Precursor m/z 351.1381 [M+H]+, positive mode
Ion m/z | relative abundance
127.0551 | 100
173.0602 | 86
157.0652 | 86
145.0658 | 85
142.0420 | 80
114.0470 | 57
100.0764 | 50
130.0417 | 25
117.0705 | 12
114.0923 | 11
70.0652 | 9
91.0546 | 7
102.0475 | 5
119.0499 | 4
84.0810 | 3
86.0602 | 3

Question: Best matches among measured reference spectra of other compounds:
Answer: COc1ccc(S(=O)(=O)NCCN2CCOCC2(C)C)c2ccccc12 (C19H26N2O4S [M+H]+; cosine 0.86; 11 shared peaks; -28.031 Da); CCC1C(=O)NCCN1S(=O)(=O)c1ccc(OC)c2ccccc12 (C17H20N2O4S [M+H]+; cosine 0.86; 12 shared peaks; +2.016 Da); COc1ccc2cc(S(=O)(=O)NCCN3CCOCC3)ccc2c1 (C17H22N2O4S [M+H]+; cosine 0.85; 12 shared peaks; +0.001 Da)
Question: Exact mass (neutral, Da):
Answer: 350.1300
Question: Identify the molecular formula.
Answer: C17H22N2O4S
Question: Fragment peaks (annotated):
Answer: 157.0652 C11H9O+; 145.0658 C10H9O+; 142.0420 C10H6O+; 127.0551 C10H7+; 117.0705 C9H9+; 114.0923 C6H12NO+; 114.0470 C9H6+; 100.0764 C5H10NO+
Question: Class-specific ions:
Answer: 100.0764 = methylene-morpholinium
Question: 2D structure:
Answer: COc1ccc(S(=O)(=O)NCCN2CCOCC2)c2ccccc12
Question: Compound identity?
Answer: 4-methoxy-N-[2-(morpholin-4-yl)ethyl]naphthalene-1-sulfonamide
Question: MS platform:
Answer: Bruker timsTOF Pro 2
Question: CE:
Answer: 60 eV
Question: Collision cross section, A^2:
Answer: 180.7
